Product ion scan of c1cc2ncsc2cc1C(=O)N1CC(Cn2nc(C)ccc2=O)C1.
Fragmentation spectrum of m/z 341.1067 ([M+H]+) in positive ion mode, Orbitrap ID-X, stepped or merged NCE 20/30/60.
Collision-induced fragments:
69.0332|0.04,111.0551|0.14,123.0550|0.17,134.0056|0.08,135.0915|0.05,151.0865|0.07,152.0162|0.05,162.0007|1.00,163.0866|0.22,181.0972|0.46,231.0589|0.21,341.1065|0.75
